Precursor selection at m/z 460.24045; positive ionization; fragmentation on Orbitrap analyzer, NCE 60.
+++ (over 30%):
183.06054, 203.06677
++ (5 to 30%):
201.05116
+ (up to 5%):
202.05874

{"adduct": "[M+H]+", "neutral_mass": "459.2333", "precursor_ion": "C25H32F2N3O3+", "formula": "C25H31F2N3O3", "rdbe": "11", "groups": "ester, methoxy, tertiary amine, urea, benzene ring, piperazine, aryl fluoride", "smiles": "CCC(C)C(NC(=O)N1CCN(C(c2ccc(F)cc2)c2ccc(F)cc2)CC1)C(=O)OC", "name": "C25H31F2N3O3"}
